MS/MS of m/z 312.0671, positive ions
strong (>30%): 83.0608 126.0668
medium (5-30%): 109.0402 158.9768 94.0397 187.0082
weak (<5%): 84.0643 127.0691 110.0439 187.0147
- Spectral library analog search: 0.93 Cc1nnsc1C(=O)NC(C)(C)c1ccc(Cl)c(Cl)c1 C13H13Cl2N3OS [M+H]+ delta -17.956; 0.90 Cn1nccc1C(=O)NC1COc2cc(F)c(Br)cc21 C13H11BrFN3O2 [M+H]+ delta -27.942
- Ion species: [M+H]+
- What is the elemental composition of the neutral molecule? C14H15Cl2N3O
- Calculate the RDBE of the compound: 8
- Assigned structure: c1c(C(C)(C)NC(=O)c2ccnn2C)ccc(Cl)c1Cl
- MS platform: Bruker timsTOF Pro 2
- Energy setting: 40 eV
- CCS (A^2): 178.8
